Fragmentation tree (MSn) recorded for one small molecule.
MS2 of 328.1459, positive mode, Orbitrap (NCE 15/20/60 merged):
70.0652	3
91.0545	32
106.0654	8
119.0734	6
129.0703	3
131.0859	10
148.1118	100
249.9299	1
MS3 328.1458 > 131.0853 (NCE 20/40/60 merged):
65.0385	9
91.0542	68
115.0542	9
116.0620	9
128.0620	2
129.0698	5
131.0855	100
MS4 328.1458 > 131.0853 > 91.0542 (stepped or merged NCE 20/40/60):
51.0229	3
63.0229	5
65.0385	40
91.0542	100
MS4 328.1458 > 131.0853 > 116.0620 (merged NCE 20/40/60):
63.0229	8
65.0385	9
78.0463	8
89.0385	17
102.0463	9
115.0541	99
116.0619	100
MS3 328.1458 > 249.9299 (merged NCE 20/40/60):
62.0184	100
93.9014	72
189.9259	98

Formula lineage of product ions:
C18H19FN3O2+ -(C8H8FN3O2)-> C10H11+ -(C3H4)-> C7H7+
C18H19FN3O2+ -(C8H8FN3O2)-> C10H11+ -(CH3)-> C9H8+
Precursor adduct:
[M+H]+
Top-ranked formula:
C18H18FN3O2
Compound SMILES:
NC(=O)c1cc(NC(=O)NC2(Cc3ccccc3)CC2)ccc1F
